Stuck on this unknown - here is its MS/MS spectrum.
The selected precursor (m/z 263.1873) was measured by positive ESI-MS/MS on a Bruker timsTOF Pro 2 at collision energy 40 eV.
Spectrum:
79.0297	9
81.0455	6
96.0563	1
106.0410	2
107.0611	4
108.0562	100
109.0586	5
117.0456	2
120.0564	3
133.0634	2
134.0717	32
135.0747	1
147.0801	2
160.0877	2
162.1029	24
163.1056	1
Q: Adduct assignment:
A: [M+H]+
Q: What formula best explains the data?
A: C14H22N4O
Q: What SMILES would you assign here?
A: CC1CN(C2CCN(c3cnccn3)CC2)CCO1
